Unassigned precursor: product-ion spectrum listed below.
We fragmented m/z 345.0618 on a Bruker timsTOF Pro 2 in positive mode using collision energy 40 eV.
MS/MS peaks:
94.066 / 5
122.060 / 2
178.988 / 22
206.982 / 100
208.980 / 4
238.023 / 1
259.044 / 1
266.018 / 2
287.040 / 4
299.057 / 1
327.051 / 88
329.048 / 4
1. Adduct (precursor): [M+H]+
2. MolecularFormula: C15H12ClF3N2O2
3. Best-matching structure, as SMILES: Cc1ccn(C)c(=O)c1NC(=O)c1ccc(Cl)cc1C(F)(F)F
